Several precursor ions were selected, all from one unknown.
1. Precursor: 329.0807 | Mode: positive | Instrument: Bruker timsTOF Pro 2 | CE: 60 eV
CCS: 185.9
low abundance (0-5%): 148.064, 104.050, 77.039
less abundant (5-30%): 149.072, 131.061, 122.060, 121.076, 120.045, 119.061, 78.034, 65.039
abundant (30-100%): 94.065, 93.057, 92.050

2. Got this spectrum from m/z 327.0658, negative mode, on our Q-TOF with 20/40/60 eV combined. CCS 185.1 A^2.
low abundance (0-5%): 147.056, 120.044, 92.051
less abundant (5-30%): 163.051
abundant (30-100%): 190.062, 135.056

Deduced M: 328.0734 from 329.0807 as [M+H]+, 328.0731 from 327.0658 as [M-H]-.
Formula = C16H13ClN4O2
Fragments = from the [M-H]- precursor, 135.056 C7H7N2O-
Smiles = Cc1ccc(C(=O)NCc2nc(-c3cccc(Cl)c3)no2)cn1
Name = N-{[3-(3-chlorophenyl)-1,2,4-oxadiazol-5-yl]methyl}-6-methylpyridine-3-carboxamide
